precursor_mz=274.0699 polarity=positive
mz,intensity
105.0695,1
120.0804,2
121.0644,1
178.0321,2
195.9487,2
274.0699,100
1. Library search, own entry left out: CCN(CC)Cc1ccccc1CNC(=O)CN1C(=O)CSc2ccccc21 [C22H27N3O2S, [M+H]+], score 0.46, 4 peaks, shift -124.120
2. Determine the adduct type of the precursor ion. [M+H]+
3. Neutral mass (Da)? 273.0624
4. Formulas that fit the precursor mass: C8H12N5O4P (-0.2 ppm), C9H12ClN5O3 (-0.9 ppm), C15H12FNOS (+1.0 ppm), C12H10F3NO3 (+4.9 ppm); 14 CHNOPSFCl formulas within 5 ppm
5. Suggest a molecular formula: C15H12FNOS
6. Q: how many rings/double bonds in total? 10
7. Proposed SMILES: Cc1ccc(C)c(-n2sc3cc(F)ccc3c2=O)c1
8. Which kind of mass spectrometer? Orbitrap ID-X
9. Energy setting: NCE 20
